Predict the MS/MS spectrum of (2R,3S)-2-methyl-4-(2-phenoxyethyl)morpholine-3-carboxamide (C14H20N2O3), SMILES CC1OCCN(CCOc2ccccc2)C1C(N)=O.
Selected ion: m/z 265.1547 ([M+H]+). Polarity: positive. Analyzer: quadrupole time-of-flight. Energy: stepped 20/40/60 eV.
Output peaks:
77.0394; 4
84.0450; 2
91.0550; 2
98.0608; 3
99.0684; 8
121.0656; 2
126.0923; 7
220.1350; 100
265.1555; 9
